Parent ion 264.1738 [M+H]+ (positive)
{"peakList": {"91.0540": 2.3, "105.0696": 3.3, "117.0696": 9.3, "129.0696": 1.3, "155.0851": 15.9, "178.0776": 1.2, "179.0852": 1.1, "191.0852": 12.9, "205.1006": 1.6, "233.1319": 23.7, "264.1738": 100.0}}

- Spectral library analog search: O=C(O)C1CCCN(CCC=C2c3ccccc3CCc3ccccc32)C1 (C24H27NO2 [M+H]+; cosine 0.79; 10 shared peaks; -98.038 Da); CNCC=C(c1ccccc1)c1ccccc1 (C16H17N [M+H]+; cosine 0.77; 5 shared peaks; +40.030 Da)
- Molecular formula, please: C19H21N
- Top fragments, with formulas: 233.1319 C18H17+, 191.0852 C15H11+, 155.0851 C12H11+
- Contained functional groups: secondary amine, benzene ring
- 2D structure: CNCCCC1c2ccccc2C=Cc2ccccc21
- Any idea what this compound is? protriptyline
- Instrument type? Orbitrap ID-X
- CE: NCE 20
